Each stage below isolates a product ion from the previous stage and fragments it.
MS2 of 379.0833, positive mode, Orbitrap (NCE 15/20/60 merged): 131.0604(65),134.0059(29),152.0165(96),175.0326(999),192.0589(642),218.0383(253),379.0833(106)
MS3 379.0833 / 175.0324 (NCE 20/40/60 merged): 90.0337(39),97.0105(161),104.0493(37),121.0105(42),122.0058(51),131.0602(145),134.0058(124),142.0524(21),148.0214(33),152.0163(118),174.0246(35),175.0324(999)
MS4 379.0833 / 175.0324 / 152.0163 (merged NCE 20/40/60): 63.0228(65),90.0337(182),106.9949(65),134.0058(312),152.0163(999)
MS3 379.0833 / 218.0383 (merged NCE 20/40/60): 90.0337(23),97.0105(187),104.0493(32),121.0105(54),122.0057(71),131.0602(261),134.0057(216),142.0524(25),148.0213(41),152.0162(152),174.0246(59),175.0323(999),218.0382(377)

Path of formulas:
C17H14F3N4OS+, minus C8H7F3N2O gives C9H7N2S+
C17H14F3N4OS+, minus C7H6F3N gives C10H8N3OS+
ADDUCT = [M+H]+
FORMULA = C17H13F3N4OS
SMILES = O=C(NCc1nccnc1-c1ccsc1)Nc1ccc(C(F)(F)F)cc1
